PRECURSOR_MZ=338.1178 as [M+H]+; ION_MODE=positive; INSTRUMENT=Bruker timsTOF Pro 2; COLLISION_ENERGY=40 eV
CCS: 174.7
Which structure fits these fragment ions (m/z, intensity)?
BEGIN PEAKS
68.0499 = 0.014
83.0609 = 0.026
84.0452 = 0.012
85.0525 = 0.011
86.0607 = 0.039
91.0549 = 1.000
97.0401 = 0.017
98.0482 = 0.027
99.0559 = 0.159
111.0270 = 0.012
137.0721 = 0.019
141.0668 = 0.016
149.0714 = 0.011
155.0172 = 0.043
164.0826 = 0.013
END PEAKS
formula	C15H19N3O4S
precursor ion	C15H20N3O4S+
smiles	Cc1ccccc1S(=O)(=O)N1CC(O)C(Oc2cnn(C)c2)C1
name	(3R,4R)-4-[(1-methyl-1H-pyrazol-4-yl)oxy]-1-(2-methylbenzenesulfonyl)pyrrolidin-3-ol
